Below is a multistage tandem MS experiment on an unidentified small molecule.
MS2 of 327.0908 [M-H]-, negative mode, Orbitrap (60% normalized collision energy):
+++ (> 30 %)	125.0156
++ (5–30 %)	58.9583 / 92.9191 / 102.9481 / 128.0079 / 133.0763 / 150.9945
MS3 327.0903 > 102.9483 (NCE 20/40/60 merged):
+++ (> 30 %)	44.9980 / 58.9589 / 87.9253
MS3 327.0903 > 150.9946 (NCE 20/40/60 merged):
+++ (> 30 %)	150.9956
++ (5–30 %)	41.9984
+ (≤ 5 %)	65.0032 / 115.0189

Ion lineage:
C18H16ClN2O2- -(C10H12N2O)-> C8H4ClO-
Formula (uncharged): C18H17ClN2O2. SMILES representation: CC(=O)N1CCc2ccc(NC(=O)Cc3ccc(Cl)cc3)cc21.
